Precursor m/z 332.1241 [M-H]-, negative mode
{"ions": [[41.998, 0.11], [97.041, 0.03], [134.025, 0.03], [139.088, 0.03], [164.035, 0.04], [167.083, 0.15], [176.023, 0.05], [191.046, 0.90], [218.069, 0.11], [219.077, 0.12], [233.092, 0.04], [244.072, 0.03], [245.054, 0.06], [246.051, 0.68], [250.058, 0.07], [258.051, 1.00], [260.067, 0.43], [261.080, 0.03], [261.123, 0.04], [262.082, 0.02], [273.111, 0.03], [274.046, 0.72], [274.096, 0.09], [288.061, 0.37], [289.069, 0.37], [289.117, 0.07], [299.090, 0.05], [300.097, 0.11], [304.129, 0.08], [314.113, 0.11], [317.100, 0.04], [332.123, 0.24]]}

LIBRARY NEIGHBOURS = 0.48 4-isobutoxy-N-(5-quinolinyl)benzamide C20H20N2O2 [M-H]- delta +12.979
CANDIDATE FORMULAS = C17H20FN3OS (+0.8 ppm), C13H23ClF3NO3 (-1.4 ppm), C16H19N3O5 (-3.3 ppm), C10H24ClN3O7 (+3.3 ppm), C12H15F4N7 (-3.4 ppm); 25 CHNOPSFCl formulas within 5 ppm
FORMULA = C16H19N3O5
PRECURSOR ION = C16H18N3O5-
FRAGMENTS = 274.046 C12H8N3O5-; 258.051 C12H8N3O4-; 191.046 C9H7N2O3-
SMILES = n1c2c(c(=O)n3c1C(O)(C(C)C)NC(=O)C3C)C=C(OC)C=CO2
INSTRUMENT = Orbitrap ID-X
COLLISION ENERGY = NCE 20
